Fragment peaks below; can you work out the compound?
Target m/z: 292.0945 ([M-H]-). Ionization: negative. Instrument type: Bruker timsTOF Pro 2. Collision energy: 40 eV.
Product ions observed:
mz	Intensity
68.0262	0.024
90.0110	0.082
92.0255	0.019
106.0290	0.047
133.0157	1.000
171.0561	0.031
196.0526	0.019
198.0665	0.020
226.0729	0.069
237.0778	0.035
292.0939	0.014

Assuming [M-H]-, subtracting the adduct gives 292.0945 + 1.0073 = 293.1018 Da for the neutral.
32 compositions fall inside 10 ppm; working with C14H11N7O (-2.5 ppm; RDBE 13).
Assign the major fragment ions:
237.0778 C13H9N4O-, loss of CHN3
171.0561 C10H7N2O-, loss of C4H3N5
133.0157 C5HN4O-, loss of C9H9N3
90.0110 C4N3-, loss of C10H10N4O
Each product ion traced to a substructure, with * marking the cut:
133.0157 *C(=O)n1ncc(C#N)c1N
90.0110 *c1c(C#N)cnn1*
Structure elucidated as N#Cc1cnn(C(=O)c2ccc(Cn3cncn3)cc2)c1N; its formula is C14H11N7O.
